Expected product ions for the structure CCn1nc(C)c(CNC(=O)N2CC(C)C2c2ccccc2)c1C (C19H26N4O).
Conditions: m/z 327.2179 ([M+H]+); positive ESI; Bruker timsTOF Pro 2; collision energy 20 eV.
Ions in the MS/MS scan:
125.1077 (100), 137.1078 (48), 327.2189 (40), 180.1138 (12), 91.0544 (6), 131.0859 (4), 174.0917 (3)
